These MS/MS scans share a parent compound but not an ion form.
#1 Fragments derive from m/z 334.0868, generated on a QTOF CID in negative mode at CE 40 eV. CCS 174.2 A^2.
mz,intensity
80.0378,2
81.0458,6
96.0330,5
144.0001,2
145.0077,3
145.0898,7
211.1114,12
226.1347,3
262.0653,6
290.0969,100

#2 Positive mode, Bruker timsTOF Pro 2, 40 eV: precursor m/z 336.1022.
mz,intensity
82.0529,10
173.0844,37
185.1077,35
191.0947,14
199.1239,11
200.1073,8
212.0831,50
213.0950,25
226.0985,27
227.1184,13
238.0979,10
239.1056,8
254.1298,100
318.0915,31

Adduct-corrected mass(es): 335.0941 from 334.0868 as [M-H]-; 335.0949 from 336.1022 as [M+H]+.
FORMULA	C15H17N3O4S
FRAGMENTS	from the [M+H]+ precursor, 318.0915 C15H16N3O3S+, 191.0947 C11H13NO2+, 173.0844 C11H11NO+, 82.0529 C4H6N2+
SMILES	Cn1cnc(S(=O)(=O)Nc2cc3c(cc2C(=O)O)CCCC3)c1
